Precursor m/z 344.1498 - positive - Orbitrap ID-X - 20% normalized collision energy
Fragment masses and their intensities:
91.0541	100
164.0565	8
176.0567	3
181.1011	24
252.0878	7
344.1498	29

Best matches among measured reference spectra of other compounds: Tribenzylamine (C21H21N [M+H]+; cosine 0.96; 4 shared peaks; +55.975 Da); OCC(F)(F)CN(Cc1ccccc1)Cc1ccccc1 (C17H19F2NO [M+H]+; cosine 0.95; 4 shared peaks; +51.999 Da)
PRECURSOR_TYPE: [M+H]+
Which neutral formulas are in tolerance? C12H27ClN3O4P (-0.7 ppm), C20H17N5O (-2.3 ppm), C13H22N5O4P (+4.6 ppm); 23 CHNOPSFCl formulas within 5 ppm
Q: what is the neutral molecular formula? C20H17N5O
Precursor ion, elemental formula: C20H18N5O+
Note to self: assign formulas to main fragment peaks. 252.0878 C13H10N5O+, 181.1011 C14H13+, 176.0567 C7H6N5O+, 164.0565 C6H6N5O+, 91.0541 C7H7+
Which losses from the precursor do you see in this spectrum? C7H8 (toluene) to 252.0878
Translate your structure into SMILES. O=C(c1nc2ncccn2n1)N(Cc1ccccc1)Cc1ccccc1
